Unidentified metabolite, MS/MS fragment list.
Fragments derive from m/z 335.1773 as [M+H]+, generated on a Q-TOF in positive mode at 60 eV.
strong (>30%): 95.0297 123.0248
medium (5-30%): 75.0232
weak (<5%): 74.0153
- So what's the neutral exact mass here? 334.1693
- Calculated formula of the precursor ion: C18H24FN2O3+
- For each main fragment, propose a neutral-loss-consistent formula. 123.0248 C7H4FO+, 95.0297 C6H4F+, 75.0232 C6H3+, 74.0153 C6H2+
- Loss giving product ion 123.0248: C11H20N2O2
- Molecular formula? C18H23FN2O3
- Double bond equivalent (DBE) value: 8
- Structure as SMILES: CC1(NC(=O)C2CCCN(C(=O)c3ccc(F)cc3)C2)CCOC1
